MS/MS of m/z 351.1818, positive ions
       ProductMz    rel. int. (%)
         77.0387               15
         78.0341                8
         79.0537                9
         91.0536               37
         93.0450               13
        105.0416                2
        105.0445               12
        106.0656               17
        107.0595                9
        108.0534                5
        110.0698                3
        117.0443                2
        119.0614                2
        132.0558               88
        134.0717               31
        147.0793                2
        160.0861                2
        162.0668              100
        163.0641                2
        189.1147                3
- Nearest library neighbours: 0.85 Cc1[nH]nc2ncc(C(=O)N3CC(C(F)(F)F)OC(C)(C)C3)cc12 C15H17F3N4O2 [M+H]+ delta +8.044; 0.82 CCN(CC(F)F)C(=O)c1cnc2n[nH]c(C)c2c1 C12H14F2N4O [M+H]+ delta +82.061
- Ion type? [M+H]+
- Chemical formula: C20H22N4O2
- Precursor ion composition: C20H23N4O2+
- Which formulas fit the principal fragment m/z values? 162.0668 C8H8N3O+, 134.0717 C7H8N3+, 132.0558 C7H6N3+, 91.0536 C7H7+, 79.0537 C6H7+, 78.0341 C5H4N+, 77.0387 C6H5+
- How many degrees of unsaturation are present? 12
- Predicted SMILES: Cc1[nH]nc2ncc(C(=O)N3CCC(OCc4ccccc4)CC3)cc12
- Chemical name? 4-(benzyloxy)-1-{3-methyl-2H-pyrazolo[3,4-b]pyridine-5-carbonyl}piperidine
- Which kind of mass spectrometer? Bruker timsTOF Pro 2
- CE: 60 eV
- Collision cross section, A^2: 182.0
